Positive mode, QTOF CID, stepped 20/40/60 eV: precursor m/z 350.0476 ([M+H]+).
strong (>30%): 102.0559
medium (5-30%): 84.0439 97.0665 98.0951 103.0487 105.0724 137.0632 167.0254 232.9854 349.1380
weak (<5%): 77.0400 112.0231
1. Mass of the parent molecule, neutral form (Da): 349.0387
2. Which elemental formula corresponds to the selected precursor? C13H17ClNO6S+
3. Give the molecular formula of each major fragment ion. 167.0254 C9H8ClO+, 102.0559 C4H8NO2+, 84.0439 C4H6NO+
4. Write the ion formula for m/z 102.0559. C4H8NO2+
5. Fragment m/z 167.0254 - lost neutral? C4H9NO5S
6. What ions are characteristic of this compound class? 77.0400 = phenyl
7. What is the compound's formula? C13H16ClNO6S
8. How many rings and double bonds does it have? 6
9. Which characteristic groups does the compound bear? carboxylic acid; alcohol; sulfonamide; benzene ring; aryl chloride
10. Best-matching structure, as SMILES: CC1Cc2cc(S(=O)(=O)NC(C(=O)O)C(C)O)cc(Cl)c2O1
